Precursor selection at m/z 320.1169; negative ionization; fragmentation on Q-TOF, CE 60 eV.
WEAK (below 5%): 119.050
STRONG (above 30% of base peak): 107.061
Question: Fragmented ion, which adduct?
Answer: [M+Cl]-
Question: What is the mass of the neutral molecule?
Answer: 285.1477
Question: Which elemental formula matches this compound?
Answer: C16H19N3O2
Question: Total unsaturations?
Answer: 9
Question: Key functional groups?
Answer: alcohol, urea, benzene ring, pyridine
Question: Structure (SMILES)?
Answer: Cc1cnccc1NC(=O)NCC(O)Cc1ccccc1
